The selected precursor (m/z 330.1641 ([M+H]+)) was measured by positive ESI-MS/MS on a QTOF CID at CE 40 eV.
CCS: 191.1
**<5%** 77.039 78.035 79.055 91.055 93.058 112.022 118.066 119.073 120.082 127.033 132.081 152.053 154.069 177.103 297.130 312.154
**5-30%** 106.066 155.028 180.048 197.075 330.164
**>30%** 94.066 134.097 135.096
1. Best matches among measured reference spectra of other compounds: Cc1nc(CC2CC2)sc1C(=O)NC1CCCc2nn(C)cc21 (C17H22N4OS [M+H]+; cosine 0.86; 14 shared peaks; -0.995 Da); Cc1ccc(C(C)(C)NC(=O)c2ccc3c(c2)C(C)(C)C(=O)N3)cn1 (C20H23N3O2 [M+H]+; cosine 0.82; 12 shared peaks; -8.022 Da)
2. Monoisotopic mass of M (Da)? 329.1562
3. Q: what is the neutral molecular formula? C18H23N3OS
4. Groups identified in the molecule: amide, pyridine, thiazole
5. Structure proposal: c1cc(C(C)(C)NC(=O)c2sc(CC3CC3)nc2C)cnc1C
